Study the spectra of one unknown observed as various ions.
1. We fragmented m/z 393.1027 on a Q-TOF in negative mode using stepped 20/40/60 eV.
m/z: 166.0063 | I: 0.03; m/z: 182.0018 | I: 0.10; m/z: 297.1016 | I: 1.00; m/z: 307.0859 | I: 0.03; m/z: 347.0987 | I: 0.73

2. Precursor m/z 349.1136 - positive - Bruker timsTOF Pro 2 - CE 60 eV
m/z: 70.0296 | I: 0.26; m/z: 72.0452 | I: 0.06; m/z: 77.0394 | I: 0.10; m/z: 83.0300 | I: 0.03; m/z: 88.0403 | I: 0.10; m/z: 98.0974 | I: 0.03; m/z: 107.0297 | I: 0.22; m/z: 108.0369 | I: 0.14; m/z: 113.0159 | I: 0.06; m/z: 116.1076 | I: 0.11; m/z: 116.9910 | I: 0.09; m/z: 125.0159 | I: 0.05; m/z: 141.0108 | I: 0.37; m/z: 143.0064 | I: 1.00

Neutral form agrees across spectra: 348.1045 from 393.1027 as [M+HCOO]-, 348.1063 from 349.1136 as [M+H]+.
- Which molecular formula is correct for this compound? C15H19ClF2N2O3
- MS2 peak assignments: from the [M+H]+ precursor, 143.0064 C7H5ClF+; 116.1076 C6H14NO+; 88.0403 C3H6NO2+; 72.0452 C3H6NO+; 70.0296 C3H4NO+
- Can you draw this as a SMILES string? CCC1COCCN1C(=O)NCc1cc(Cl)ccc1OC(F)F
